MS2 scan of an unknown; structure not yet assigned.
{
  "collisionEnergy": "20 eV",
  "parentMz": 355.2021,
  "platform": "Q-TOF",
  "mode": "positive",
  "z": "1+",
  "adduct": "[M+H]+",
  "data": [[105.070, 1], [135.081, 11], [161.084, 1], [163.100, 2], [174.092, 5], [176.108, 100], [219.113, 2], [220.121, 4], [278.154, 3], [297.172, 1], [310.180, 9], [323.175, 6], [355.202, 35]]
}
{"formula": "C21H26N2O3", "smiles": "COc1ccc2c(c1NCC(=O)NCc1ccc(COC)cc1)CCC2"}
